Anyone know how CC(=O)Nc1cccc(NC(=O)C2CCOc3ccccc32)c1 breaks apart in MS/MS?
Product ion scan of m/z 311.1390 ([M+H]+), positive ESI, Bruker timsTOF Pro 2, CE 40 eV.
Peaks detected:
strong (>30%): 105.070 133.065
medium (5-30%): 79.054 109.076 110.060 151.087
weak (<5%): 77.038 92.050 103.054
CCS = 173.6
